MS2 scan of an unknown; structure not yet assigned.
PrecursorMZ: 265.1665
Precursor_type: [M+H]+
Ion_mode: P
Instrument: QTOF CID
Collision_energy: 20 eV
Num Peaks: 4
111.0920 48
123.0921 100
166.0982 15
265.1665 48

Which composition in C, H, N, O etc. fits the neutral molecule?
C13H20N4O2
Connectivity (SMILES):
Cc1nn(C)c(C)c1CNC(=O)NC1C2COCC21
